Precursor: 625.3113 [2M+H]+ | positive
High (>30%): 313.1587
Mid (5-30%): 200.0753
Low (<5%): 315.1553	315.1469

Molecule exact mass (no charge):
312.1508
Provide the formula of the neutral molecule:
C15H24N2O3S
What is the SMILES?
CC(C)C(C)NC(=O)NCCCS(=O)(=O)c1ccccc1
Name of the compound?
1-[3-(benzenesulfonyl)propyl]-3-(3-methylbutan-2-yl)urea
Instrument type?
Bruker timsTOF Pro 2
Energy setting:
20 eV
CCS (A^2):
257.7
